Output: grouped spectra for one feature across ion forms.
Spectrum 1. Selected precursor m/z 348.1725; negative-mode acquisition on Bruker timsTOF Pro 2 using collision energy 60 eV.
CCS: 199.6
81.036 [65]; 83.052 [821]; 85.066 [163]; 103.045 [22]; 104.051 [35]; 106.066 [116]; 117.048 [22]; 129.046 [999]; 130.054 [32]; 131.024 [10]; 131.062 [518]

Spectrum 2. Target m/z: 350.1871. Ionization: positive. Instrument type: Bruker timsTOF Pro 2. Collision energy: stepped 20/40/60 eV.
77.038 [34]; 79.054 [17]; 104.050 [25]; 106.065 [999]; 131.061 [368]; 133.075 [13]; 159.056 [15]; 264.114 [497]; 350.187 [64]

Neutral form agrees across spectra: 349.1798 from 348.1725 as [M-H]-; 349.1798 from 350.1871 as [M+H]+.
FORMULA	C21H23N3O2
FRAGMENTS	from the [M+H]+ precursor, 264.114 C16H14N3O+, 131.061 C8H7N2+, 106.065 C7H8N+, 77.038 C6H5+
SMILES	O=C(Cc1c[nH]c2ncccc12)Nc1ccc(COC2CCCC2)cc1
